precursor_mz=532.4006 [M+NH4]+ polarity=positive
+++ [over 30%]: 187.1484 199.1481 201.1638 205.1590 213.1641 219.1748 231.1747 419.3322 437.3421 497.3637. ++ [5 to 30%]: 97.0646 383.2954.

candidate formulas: C23H52F2N6S2 (+0.9 ppm), C32H50O5 (+1.8 ppm), C20H45F3N10O2 (-2.2 ppm); 39 CHNOPSFCl formulas within 5 ppm
formula: C32H50O5
name: Alisol B 23-acetate
smiles: CC(=O)OC(CC(C)C1=C2CC(O)C3C4(C)CCC(=O)C(C)(C)C4CCC3(C)C2(C)CC1)C1OC1(C)C
main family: Alismataceae
instrument: Orbitrap ID-X
collision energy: NCE 15%
